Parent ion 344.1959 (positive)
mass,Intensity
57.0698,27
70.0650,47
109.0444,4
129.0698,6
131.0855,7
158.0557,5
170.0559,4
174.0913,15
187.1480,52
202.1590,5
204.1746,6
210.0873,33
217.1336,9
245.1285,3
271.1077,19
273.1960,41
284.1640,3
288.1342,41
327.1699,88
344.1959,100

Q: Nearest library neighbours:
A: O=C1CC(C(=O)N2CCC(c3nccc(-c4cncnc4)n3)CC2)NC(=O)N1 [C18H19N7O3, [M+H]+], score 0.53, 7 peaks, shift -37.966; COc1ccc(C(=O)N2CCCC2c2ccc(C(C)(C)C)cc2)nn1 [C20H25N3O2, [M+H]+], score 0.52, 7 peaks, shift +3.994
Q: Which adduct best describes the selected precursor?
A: [M+H]+
Q: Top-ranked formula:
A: C19H25N3O3
Q: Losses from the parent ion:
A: H3N (ammonia) to 327.1699
Q: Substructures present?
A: amide; imide; urea; benzene ring; pyrrolidine
Q: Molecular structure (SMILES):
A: CC(C)(C)c1ccc(C2CCCN2C(=O)CC2NC(=O)NC2=O)cc1
Q: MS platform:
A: Orbitrap ID-X
Q: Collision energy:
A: NCE 20
